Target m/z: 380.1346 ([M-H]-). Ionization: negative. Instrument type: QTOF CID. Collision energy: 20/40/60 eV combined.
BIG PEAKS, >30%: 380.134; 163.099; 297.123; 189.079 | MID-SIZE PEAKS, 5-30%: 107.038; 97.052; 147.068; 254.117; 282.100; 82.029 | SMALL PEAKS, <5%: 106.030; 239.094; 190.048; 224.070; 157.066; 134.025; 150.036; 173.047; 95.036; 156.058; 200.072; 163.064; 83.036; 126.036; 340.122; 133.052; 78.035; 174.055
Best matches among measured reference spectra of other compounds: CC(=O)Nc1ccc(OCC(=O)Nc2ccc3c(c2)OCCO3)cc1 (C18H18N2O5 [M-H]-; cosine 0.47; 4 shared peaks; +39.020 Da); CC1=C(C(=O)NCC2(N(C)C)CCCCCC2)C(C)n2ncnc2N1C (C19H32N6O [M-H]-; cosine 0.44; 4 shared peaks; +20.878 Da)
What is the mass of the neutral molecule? 381.1413
Candidate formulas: C14H19F4N5O3 (-1.4 ppm), C17H18F3N5O2 (+1.6 ppm), C15H26F2N3O2PS (-8.6 ppm); 97 CHNOPSFCl formulas within 10 ppm
What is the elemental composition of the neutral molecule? C17H18F3N5O2
What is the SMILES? CC1=C(C(=O)Nc2ccc(OCC(F)(F)F)cc2)C(C)n2ncnc2N1C
